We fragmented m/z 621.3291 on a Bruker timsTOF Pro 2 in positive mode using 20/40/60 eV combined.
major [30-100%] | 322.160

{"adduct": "[2M+Na]+", "formula": "C16H23F2NO2"}
